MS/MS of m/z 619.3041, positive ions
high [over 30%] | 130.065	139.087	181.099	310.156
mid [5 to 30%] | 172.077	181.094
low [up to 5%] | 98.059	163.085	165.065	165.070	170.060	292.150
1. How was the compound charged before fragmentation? [2M+H]+
2. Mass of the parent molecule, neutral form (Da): 309.1477
3. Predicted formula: C18H19N3O2
4. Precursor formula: C36H39N6O4+
5. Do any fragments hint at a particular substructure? 130.065 = indolylmethyl (quinolinium)
6. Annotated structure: c1(CCC(=O)Nc2cn(C)c(=O)cc2C)c[nH]c2ccccc12
7. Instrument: Bruker timsTOF Pro 2
8. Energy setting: 60 eV
9. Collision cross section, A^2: 258.6
